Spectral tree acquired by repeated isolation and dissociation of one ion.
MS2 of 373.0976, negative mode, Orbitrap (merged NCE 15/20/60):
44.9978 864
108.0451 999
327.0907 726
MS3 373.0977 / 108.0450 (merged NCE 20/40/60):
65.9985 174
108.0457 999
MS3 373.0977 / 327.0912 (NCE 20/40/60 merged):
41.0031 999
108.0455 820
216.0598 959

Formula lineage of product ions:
C17H17N4O4S-, minus C11H11N3O3S gives C6H6NO-
C17H17N4O4S-, minus CH2O2 gives C16H15N4O2S-
- What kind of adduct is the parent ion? [M+HCOO]-
- Provide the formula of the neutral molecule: C16H16N4O2S
- Enter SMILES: Cn1nc(-c2cccs2)cc1CNC(=O)c1cc(C2CC2)on1
